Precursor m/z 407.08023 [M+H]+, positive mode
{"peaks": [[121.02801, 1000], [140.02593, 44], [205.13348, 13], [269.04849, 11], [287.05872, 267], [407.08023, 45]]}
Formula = C22H15ClN2O4
Class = Anilides
Groups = amide; imide; phenol; benzene ring; aryl chloride
Name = CPPHA
Smiles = C(=O)(Nc1ccc(Cl)cc1CN1C(=O)c2ccccc2C1=O)c1ccccc1O
Instrument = Orbitrap ID-X
Collision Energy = 15% (normalized)
